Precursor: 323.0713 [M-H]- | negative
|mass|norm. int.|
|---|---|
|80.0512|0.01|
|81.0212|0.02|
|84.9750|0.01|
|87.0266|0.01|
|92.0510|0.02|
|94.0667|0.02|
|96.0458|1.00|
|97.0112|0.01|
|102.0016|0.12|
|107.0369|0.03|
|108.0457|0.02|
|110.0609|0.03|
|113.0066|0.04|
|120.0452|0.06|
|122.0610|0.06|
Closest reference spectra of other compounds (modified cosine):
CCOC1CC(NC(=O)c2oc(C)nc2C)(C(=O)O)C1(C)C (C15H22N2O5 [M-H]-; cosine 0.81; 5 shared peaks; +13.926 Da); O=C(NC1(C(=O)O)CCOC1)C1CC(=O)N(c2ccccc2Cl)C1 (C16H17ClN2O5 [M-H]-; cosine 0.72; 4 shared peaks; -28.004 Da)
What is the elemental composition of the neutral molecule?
C14H16N2O5S
Ion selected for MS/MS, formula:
C14H15N2O5S-
For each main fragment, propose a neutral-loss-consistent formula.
122.0610 C7H8NO-, 120.0452 C7H6NO-, 113.0066 C5H5OS-, 102.0016 C3H4NOS-, 96.0458 C5H6NO-
Notes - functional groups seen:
carboxylic acid; amide; lactam; thioether; furan
Q: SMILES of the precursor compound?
CC12CCC(=O)N1C(C(=O)NCc1ccc(C(=O)O)o1)CS2
Instrument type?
Bruker timsTOF Pro 2
CE:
60 eV
CCS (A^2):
168.9
